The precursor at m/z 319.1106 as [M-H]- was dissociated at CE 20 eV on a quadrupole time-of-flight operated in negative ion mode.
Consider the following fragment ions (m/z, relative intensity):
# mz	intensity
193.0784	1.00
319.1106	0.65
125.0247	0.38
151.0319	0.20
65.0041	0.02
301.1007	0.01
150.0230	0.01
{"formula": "C16H17FN2O4", "fragments": "193.0784 C10H10FN2O-, 151.0319 C7H4FN2O-, 125.0247 C6H5O3-", "groups": "ester, amide, methoxy, aniline nitrogen, benzene ring, furan, aryl fluoride", "smiles": "COC(=O)c1coc(C(=O)Nc2ccc(F)cc2NC(C)C)c1"}
